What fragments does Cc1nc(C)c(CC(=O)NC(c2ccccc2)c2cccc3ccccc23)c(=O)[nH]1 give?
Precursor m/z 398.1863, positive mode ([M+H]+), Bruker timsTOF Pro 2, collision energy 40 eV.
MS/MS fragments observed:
Large [> 30 %]: 217.102 [C17H13+]. Medium [5–30 %]: 96.045 165.066 [C8H9N2O2+] 202.078 215.087 [C17H11+]. Small [≤ 5 %]: 216.093 [C17H12+].
CCS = 199.9
